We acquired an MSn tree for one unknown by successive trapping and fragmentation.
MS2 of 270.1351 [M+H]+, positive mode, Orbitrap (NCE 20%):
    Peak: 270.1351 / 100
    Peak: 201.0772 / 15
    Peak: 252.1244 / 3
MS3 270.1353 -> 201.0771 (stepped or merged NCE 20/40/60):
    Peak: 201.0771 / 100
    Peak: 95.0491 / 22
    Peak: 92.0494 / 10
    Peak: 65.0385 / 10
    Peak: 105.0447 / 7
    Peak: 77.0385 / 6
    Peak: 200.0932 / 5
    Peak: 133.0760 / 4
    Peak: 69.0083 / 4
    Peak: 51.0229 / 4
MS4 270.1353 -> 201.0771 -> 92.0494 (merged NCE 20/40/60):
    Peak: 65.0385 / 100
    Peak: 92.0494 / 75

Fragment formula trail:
C14H16N5O+ -(C4H7N)-> C10H9N4O+
{"formula": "C14H15N5O", "smiles": "Cc1nc(NC(=O)C(C)(C)C#N)nn1-c1ccccc1"}
